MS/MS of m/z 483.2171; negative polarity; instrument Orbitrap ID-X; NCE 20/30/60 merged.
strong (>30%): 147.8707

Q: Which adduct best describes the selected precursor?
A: [M+Cl]-
Q: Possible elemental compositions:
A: C17H34FN8O3P (+0.3 ppm), C15H37FN6O6S (-0.5 ppm), C26H32N4O3 (+0.6 ppm), C22H37FO8 (+1.0 ppm), C21H41ClF3O2P (-1.7 ppm); 57 CHNOPSFCl formulas within 5 ppm
Q: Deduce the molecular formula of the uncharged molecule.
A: C26H32N4O3
Q: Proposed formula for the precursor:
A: C26H32ClN4O3-
Q: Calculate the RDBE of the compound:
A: 13
